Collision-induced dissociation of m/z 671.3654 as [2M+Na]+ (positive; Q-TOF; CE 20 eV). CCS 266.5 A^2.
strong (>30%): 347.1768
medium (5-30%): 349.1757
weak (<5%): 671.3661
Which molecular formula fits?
C17H28N2O2S
